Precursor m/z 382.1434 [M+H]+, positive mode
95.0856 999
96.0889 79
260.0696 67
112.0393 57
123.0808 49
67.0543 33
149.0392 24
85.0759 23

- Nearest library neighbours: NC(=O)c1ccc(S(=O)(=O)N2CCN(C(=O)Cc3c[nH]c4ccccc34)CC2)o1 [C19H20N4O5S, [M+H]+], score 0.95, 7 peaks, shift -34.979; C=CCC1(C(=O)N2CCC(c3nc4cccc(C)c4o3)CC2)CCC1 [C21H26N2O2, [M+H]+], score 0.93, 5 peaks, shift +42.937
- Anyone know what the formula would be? C17H23N3O5S
- rdbe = 8
- Compound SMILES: NC(=O)c1ccc(S(=O)(=O)N2CCN(C(=O)C3CC4CCC3C4)CC2)o1
- Instrument: Bruker timsTOF Pro 2
- CE: 40 eV
- CCS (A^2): 181.9
